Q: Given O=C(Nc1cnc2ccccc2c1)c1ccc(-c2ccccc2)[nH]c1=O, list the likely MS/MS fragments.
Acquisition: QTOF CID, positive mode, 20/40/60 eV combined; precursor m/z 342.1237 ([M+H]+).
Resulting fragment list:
115.055:27 118.066:18 142.065:12[C10H8N+] 145.077:80[C9H9N2+] 171.056:7[C10H7N2O+] 172.078:8[C11H10NO+] 198.055:70[C12H8NO2+] 342.123:100[C21H16N3O2+]
